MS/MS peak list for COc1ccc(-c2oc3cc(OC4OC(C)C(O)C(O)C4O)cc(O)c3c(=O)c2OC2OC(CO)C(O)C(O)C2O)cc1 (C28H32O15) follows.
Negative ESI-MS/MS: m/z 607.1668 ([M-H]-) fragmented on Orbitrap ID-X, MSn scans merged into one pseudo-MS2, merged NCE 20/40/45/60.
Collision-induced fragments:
abundant, 30-100% at m/z 298.046 [C16H10O6-], 283.023 [C15H7O6-], 255.029.
less abundant, 5-30% at m/z 299.054 [C16H11O6-], 227.034, 183.045, 117.035, 63.024 [C5H3-].
